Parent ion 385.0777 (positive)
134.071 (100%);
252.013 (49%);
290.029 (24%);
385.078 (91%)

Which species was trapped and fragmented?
[M+H]+
Neutral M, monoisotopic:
384.0698
Formula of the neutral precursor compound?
C17H17BrN6
Q: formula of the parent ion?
C17H18BrN6+
Main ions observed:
290.029 C13H13BrN3+; 252.013 C10H11BrN3+; 134.071 C7H8N3+
SMILES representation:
Cc1nc2nc(NC3CN(c4cnccn4)C3)ccc2c(C)c1Br
MS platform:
Orbitrap ID-X
Collision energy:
NCE 20
